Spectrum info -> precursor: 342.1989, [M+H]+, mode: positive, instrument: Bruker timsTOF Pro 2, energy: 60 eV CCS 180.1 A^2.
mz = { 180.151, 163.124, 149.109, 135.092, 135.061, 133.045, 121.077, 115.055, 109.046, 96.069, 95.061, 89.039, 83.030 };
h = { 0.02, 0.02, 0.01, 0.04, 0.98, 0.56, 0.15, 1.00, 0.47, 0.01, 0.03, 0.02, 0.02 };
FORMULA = C20H24FN3O
RDBE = 10
SMILES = Cn1ccnc1CC1CCCN(C(=O)C2(c3ccc(F)cc3)CC2)C1
